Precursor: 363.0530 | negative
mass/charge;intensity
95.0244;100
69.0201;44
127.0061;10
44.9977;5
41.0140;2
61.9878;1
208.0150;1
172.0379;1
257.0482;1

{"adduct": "[M+Cl]-", "candidate_formulas": "C15H13ClN6O (-1.0 ppm), C9H14F2N4O7 (+1.7 ppm), C11H14FN6O3P (-4.0 ppm); 39 CHNOPSFCl formulas within 5 ppm", "formula": "C15H13ClN6O", "rdbe": "12", "instrument": "Orbitrap ID-X", "collision_energy": "NCE 60%"}
